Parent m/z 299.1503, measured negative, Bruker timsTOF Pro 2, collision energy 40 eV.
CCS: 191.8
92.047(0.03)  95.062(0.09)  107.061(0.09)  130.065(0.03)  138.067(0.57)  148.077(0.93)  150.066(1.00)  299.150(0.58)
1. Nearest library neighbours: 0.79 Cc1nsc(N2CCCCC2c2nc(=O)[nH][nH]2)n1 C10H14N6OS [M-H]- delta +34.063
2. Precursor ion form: [M-H]-
3. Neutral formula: C16H20N4O2
4. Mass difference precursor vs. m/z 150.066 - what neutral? C9H11NO
5. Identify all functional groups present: amide, benzene ring, piperidine
6. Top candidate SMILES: Cc1cccc(C(=O)N2CCC(c3nc(=O)[nH][nH]3)CC2)c1C
